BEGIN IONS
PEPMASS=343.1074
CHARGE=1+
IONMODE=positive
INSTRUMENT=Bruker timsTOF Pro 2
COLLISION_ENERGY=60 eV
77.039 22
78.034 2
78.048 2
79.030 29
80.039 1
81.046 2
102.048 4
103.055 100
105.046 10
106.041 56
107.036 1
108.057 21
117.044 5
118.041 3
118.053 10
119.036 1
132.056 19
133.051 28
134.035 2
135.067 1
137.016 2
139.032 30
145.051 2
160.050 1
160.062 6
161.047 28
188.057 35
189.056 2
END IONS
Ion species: [M+H]+
What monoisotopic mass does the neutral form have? 342.0996
Which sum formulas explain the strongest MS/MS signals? 188.057 C8H6N5O+, 139.032 C8H8Cl+, 103.055 C8H7+
Candidate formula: C16H15ClN6O
Count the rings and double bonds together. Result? 12
Substructures: urea, benzene ring, pyrazole, pyrimidine, aryl chloride
Give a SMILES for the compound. CC(NC(=O)Nc1cnn(-c2ncccn2)c1)c1ccc(Cl)cc1
